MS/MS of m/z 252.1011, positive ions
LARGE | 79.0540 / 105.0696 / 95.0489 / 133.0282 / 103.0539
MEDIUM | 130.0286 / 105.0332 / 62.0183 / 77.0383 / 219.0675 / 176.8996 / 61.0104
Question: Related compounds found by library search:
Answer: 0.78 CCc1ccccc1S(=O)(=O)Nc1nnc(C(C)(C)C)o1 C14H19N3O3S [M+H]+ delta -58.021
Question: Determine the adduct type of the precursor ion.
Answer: [M+H-H2O]+
Question: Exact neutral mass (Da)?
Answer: 269.1052
Question: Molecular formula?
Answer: C16H15NO3
Question: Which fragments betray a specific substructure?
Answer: 105.0332 = benzoyl; 77.0383 = phenyl
Question: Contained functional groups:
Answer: carboxylic acid, amide, benzene ring
Question: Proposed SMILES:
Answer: c1(C(=O)Nc2c(C)cccc2C)ccccc1C(=O)O
Question: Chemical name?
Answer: Ftaxilide
Question: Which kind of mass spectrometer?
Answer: Orbitrap ID-X
Question: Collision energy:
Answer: NCE 60
